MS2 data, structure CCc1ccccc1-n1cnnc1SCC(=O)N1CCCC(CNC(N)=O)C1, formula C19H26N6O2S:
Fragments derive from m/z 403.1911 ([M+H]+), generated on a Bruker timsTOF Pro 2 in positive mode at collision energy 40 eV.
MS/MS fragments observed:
115.123 (3.6) "C6H15N2+"; 164.053 (3.2); 190.043 (5.7) "C9H8N3S+"; 218.075 (23.3) "C11H12N3S+"; 246.070 (100.0) "C12H12N3OS+"; 248.067 (7.3)
Ion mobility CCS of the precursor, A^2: 191.4
